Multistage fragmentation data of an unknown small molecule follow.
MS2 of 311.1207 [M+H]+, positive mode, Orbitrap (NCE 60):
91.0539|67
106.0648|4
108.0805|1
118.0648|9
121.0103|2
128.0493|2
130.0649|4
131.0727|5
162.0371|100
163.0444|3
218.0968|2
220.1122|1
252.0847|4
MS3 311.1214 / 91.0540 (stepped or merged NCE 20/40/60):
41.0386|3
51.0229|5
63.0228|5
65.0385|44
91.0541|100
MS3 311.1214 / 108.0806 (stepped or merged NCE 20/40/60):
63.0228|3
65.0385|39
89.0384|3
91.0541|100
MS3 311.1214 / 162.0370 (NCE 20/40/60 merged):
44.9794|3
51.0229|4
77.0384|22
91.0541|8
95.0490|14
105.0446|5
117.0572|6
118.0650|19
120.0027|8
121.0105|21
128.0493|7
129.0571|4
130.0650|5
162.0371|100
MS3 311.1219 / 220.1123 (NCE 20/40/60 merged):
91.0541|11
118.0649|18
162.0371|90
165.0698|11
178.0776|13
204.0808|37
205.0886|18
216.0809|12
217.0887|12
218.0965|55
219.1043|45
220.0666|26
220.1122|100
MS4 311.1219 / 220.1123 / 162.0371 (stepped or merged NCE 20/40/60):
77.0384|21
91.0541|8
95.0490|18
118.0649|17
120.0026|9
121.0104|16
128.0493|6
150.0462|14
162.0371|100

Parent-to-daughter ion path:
C18H19N2OS+, minus C11H12N2OS gives C7H7+
C18H19N2OS+, minus C11H9NOS gives C7H10N+
C18H19N2OS+, minus C9H11NO gives C9H8NS+
Q: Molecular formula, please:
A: C18H18N2OS
Q: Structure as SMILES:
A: Cn1cc(SCC(=O)NCc2ccccc2)c2ccccc21
